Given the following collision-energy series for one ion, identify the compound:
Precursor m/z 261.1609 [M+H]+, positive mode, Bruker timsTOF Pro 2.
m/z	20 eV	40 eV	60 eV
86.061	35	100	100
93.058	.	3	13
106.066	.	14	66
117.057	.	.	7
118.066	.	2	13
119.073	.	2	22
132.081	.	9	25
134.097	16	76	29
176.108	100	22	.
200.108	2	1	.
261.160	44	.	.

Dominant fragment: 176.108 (C11H14NO+) at low energy, 86.061 (C4H8NO+) at high energy.
{"fragments": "176.108 C11H14NO+, 134.097 C9H12N+, 132.081 C9H10N+, 119.073 C8H9N+, 118.066 C8H8N+, 106.066 C7H8N+, 93.058 C6H7N+, 86.061 C4H8NO+", "formula": "C15H20N2O2", "smiles": "c1cccc2c1CC(C)N2C(=O)CC1COCCN1"}
